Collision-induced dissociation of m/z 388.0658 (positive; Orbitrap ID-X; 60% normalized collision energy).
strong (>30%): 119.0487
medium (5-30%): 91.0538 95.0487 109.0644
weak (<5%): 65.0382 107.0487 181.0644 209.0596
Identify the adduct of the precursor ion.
[M+H]+
Calculate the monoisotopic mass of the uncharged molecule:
387.0599
What's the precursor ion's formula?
C19H18NO4S2+
Annotate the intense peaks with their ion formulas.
119.0487 C8H7O+, 109.0644 C7H9O+, 95.0487 C6H7O+, 91.0538 C7H7+
Write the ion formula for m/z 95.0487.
C6H7O+
Precursor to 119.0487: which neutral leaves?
C11H11NO3S2
From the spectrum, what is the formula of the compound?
C19H17NO4S2
What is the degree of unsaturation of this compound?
12
Which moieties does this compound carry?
amide, methoxy, sulfonamide, benzene ring, thiophene
Write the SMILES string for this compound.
COc1ccc(N(C(=O)c2ccccc2C)S(=O)(=O)c2cccs2)cc1
